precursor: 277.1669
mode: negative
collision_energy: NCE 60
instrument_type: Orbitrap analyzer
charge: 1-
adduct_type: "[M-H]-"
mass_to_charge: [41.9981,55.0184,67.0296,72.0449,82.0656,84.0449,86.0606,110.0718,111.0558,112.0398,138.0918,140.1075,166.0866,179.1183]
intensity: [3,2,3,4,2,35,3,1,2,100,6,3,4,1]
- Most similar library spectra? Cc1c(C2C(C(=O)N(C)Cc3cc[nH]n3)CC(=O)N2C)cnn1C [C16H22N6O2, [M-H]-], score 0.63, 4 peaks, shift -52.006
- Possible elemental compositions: C14H22N4O2 (-0.4 ppm), C14H30OS2 (+1.3 ppm), C9H23ClN8 (+2.7 ppm), C13H26O6 (+4.5 ppm), C11H23FN4O3 (-4.5 ppm)
- Chemical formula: C14H22N4O2
- Annotated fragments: 138.0918 C8H12NO-; 112.0398 C5H6NO2-; 84.0449 C4H6NO-
- Putative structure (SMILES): CN(Cc1ccn[nH]1)C(=O)CCC(=O)NC1CCCC1
